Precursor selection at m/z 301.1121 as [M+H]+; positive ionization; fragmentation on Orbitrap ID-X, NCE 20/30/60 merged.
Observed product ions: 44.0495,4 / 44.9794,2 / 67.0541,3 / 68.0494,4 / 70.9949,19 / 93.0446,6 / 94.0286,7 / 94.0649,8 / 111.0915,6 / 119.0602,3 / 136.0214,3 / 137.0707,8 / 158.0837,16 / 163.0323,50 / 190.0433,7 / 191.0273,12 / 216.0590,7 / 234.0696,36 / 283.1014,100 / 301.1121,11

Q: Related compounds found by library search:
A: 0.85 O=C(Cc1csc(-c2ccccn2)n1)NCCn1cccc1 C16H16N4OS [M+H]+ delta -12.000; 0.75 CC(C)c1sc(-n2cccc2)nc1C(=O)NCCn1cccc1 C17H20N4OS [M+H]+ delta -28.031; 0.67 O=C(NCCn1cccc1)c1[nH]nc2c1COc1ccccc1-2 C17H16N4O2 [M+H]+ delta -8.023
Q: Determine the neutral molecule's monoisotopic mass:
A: 300.1045
Q: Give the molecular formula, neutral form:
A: C15H16N4OS
Q: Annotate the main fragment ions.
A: 283.1014 C15H15N4S+, 234.0696 C11H12N3OS+, 191.0273 C9H7N2OS+, 163.0323 C8H7N2S+, 137.0707 C7H9N2O+
Q: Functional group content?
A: amide, thiazole
Q: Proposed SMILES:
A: O=C(Cc1csc(-n2cccc2)n1)NCCn1cccc1
